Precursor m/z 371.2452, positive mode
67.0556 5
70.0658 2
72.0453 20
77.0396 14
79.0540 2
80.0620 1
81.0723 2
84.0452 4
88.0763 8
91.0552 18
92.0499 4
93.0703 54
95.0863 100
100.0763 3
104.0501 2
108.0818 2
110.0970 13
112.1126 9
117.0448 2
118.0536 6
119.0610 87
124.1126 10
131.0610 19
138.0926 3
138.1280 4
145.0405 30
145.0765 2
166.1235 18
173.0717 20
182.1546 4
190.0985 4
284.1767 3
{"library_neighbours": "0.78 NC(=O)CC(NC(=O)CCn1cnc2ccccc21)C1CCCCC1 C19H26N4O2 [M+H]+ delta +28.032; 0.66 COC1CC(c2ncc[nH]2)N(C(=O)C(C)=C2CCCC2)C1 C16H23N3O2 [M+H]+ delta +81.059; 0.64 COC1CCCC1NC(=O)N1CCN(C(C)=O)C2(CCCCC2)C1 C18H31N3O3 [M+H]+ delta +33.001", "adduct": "[M+H]+", "formula": "C21H30N4O2", "fragments": "173.0717 C10H9N2O+, 119.0610 C7H7N2+, 95.0863 C7H11+, 93.0703 C7H9+, 72.0453 C3H6NO+", "diagnostic_ions": "77.0396 = phenyl", "smiles": "c1cccc2ncn(CCC(=O)NCC3(N4CCOCC4)CCCCC3)c12", "instrument": "Bruker timsTOF Pro 2", "collision_energy": "60 eV", "ccs": "176.8"}
